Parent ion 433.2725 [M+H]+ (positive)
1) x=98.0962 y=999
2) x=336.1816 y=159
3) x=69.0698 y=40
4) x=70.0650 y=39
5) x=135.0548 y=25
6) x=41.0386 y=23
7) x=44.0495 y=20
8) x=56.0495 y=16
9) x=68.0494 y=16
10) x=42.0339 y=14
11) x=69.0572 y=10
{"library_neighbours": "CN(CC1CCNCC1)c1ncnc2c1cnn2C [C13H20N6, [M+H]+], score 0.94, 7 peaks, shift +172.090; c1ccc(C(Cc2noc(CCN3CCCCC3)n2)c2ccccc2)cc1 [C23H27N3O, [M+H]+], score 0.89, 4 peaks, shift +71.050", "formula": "C25H32N6O", "class": "Piperazines", "name": "MELK-8a", "smiles": "CN1CCN(c2ccc(-n3cc(-c4ccncc4OCC4CCNCC4)cn3)cc2)CC1", "instrument": "Orbitrap ID-X, MSn scans merged into one pseudo-MS2", "collision_energy": "stepped or merged NCE 20/30/40/60"}
